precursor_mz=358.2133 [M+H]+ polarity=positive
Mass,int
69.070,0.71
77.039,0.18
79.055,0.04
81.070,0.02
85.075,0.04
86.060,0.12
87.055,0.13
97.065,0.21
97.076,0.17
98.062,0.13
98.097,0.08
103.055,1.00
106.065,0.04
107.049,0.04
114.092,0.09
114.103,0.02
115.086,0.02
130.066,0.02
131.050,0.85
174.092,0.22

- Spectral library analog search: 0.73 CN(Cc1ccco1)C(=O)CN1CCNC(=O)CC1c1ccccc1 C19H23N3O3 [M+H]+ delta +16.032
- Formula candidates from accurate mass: C20H27N3O3 (+2.2 ppm), C17H34ClF2NS (-2.3 ppm), C10H28FN9O2S (-2.9 ppm); 41 CHNOPSFCl formulas within 10 ppm
- Identify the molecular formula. C20H27N3O3
- Best-matching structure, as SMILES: O=C1CC(c2ccccc2)N(C(=O)CCNC(=O)C2CCCC2)CCN1
- Compound: N-[3-oxo-3-(5-oxo-7-phenyl-1,4-diazepan-1-yl)propyl]cyclopentanecarboxamide
- MS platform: Bruker timsTOF Pro 2
- CE: 60 eV
- CCS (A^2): 186.1
